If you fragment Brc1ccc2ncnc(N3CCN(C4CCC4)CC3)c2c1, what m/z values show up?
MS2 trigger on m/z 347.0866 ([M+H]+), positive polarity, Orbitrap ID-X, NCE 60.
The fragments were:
- Large (above 30% of base peak): 249.9972 [C10H9BrN3+]
- Medium (5-30%): 44.0494 [C2H6N+], 55.0541 [C4H7+], 206.9552 [C8H4BrN2+], 208.9708 [C8H6BrN2+], 222.9864, 276.0131 [C12H11BrN3+]
- Small (below 5%): 70.0649 [C4H8N+], 171.0790 [C10H9N3+]
